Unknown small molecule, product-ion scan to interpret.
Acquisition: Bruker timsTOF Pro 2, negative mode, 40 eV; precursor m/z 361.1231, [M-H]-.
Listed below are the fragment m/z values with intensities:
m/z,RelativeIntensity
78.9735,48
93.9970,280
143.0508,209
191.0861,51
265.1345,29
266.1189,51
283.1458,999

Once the [M-H]- adduct is accounted for, M = 361.1231 + 1.0073 = 362.1304 Da.
Accurate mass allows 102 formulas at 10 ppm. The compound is C18H22N2O4S (+1.0 ppm, 9 rings plus double bonds).
Which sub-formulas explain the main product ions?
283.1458 C17H19N2O2-, loss of CH2O2S
266.1189 C17H16NO2-, loss of CH5NO2S
191.0861 C7H15N2O2S-, loss of C11H6O2
143.0508 C10H7O-, loss of C8H14N2O3S
93.9970 CH4NO2S-, loss of C17H17NO2
78.9735 HNO2S-, loss of C18H20NO2
Answer: C18H22N2O4S, CS(=O)(=O)NCC1CCCCN1C(=O)c1cc2ccccc2cc1O
